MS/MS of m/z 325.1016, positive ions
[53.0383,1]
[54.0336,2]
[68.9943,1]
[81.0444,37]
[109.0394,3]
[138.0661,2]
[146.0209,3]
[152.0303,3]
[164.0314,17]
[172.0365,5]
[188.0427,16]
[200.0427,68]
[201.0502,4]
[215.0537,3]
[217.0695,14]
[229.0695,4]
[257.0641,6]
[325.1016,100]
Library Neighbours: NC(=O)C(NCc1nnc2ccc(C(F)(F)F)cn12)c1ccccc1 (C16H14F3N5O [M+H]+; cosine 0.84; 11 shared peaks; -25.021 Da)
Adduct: [M+H]+
Neutral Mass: 324.0946
Formula: C13H11F3N6O
Precursor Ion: C13H12F3N6O+
Fragments: 257.0641 C10H8F3N4O+; 217.0695 C8H8F3N4+; 200.0427 C8H5F3N3+; 188.0427 C7H5F3N3+; 81.0444 C4H5N2+
Smiles: O=C(Cn1ccnc1)NCc1nnc2cc(C(F)(F)F)ccn12
Instrument: Orbitrap ID-X
Collision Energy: stepped or merged NCE 15/20/60
